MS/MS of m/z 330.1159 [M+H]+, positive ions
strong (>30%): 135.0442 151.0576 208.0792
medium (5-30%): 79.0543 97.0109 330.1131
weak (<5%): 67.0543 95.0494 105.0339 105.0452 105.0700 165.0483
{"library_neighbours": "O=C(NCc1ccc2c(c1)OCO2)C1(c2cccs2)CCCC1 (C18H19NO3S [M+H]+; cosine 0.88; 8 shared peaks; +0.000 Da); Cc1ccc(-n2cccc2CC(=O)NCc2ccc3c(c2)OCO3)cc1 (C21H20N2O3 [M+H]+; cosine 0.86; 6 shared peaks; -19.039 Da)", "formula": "C18H19NO3S", "diagnostic_ions": "105.0339 = benzoyl", "smiles": "COC(=O)c1ccc(C(=O)N(CCc2cccs2)C2CC2)cc1", "instrument": "Orbitrap ID-X", "collision_energy": "NCE 15/20/60 merged"}
